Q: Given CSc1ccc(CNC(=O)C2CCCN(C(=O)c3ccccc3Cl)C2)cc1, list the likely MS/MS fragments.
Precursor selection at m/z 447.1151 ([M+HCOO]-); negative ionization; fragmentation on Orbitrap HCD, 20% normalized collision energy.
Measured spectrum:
- HIGH (30-100%): 44.9976	401.1089
- MID (5-30%): 174.9555	242.9420
